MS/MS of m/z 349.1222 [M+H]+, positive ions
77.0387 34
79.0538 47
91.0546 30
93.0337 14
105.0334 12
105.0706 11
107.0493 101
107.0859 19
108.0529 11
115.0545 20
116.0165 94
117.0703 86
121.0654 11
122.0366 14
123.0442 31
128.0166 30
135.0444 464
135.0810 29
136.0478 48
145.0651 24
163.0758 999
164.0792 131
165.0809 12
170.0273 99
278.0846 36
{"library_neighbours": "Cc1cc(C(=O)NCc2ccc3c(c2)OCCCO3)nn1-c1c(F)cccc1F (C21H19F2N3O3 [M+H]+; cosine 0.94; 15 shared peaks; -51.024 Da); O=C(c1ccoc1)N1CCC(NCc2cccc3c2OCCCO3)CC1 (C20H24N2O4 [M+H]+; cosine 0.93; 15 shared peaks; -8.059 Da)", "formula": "C17H20N2O4S", "diagnostic_ions": "91.0546 = benzyl/tropylium, 77.0387 = phenyl", "groups": "amide, benzene ring, thiazole", "smiles": "Cc1csc(=O)n1CCC(=O)NCc1cccc2c1OCCCO2", "instrument": "Bruker timsTOF Pro 2", "collision_energy": "40 eV", "ccs": "183.3"}
